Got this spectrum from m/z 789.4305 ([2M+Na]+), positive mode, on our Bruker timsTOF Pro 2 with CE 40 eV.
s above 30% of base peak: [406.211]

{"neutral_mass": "383.2209", "formula": "C22H29N3O3"}
